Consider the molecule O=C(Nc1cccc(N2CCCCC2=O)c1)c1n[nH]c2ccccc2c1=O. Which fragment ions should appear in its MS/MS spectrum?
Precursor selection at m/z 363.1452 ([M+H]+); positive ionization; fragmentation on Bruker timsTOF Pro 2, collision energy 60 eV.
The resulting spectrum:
77.0399:0.25[C6H5+] 90.0344:0.95[C6H4N+]
96.0450:0.28[C5H6NO+] 117.0474:0.59[C7H5N2+]
118.0490:0.33 121.0780:0.24[C7H9N2+]
132.0458:0.24[C8H6NO+] 145.0405:1.00[C8H5N2O+]
147.0927:0.96[C9H11N2+] 147.0973:0.44
173.0358:0.23[C9H5N2O2+] 191.1163:0.30
192.1238:0.85 218.0640:0.50
346.1404:0.18
Collision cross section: 265.0
